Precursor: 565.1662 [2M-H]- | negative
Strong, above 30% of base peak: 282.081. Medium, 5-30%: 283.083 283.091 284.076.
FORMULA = C13H17NO4S
FRAGMENTS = 282.081 C13H16NO4S-
INSTRUMENT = Bruker timsTOF Pro 2
COLLISION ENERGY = 20 eV
CCS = 226.6
